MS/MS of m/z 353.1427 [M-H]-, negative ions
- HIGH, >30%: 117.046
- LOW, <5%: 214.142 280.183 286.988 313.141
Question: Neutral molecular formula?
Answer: C19H19FN4O2
Question: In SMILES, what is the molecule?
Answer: CC(NC(=O)N1CCOc2cccc(F)c2C1)c1nc2ccccc2[nH]1
Question: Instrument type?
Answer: Bruker timsTOF Pro 2
Question: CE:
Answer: 60 eV
Question: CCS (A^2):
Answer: 206.1
